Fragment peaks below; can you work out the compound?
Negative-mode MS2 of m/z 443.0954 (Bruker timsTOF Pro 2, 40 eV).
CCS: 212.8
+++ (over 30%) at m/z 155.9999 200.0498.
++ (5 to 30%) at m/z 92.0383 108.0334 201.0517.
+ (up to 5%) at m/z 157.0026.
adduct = [M-H]-
neutral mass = 444.1023
precursor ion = C21H20ClN4O3S-
formula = C21H21ClN4O3S
rdbe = 13
name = 1-[(3-chlorophenyl)(phenyl)methyl]-3-[5-(dimethylsulfamoyl)pyridin-2-yl]urea
smiles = CN(C)S(=O)(=O)c1ccc(NC(=O)NC(c2ccccc2)c2cccc(Cl)c2)nc1
